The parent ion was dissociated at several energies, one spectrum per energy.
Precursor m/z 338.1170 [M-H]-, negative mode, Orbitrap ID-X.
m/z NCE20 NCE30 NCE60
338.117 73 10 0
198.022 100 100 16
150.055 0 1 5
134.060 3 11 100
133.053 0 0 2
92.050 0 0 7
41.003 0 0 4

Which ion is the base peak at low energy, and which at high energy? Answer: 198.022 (C8H8NO3S-) and 134.060 (C8H8NO-), respectively.
{"fragments": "198.022 C8H8NO3S-; 134.060 C8H8NO-", "formula": "C15H21N3O4S", "smiles": "CC(=O)Nc1ccc(S(=O)(=O)NNC(=O)C2CCCCC2)cc1", "name": "N-(4-{[2-(cyclohexylcarbonyl)hydrazino]sulfonyl}phenyl)acetamide"}
